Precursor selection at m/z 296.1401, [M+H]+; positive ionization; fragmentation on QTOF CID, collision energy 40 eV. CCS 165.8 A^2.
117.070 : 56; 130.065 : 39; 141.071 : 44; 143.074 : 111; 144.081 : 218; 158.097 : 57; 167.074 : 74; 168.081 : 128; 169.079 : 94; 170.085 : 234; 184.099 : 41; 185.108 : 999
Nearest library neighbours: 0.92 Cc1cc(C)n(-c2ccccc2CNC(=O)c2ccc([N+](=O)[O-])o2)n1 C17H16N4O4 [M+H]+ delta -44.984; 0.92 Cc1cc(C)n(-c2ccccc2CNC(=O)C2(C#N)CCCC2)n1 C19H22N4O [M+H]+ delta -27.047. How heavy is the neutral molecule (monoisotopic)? 295.1321. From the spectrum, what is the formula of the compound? C17H17N3O2. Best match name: N-{[2-(3,5-dimethyl-1H-pyrazol-1-yl)phenyl]methyl}furan-2-carboxamide. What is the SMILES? Cc1cc(C)n(-c2ccccc2CNC(=O)c2ccco2)n1.
